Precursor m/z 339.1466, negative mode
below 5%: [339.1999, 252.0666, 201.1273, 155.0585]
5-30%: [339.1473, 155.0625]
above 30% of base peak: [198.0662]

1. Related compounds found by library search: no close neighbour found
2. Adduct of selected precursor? [M-H]-
3. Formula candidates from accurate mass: C18H20N4O3 (+1.0 ppm), C10H24N6O5S (+2.9 ppm), C17H24O7 (+4.9 ppm), C11H17FN10O2 (+5.5 ppm), C14H26ClFN2O4 (-7.8 ppm); 51 CHNOPSFCl formulas within 10 ppm
4. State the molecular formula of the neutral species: C18H20N4O3
5. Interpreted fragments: 198.0662 C11H8N3O-, 155.0625 C10H7N2-
6. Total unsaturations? 11
7. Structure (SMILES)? c1cccc(-c2ncc(C(=O)NCCC(=O)N3CCOCC3)cn2)c1
8. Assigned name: N-[3-(morpholin-4-yl)-3-oxopropyl]-2-phenylpyrimidine-5-carboxamide
9. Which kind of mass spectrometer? Bruker timsTOF Pro 2
10. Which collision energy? 20/40/60 eV combined
11. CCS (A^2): 199.1
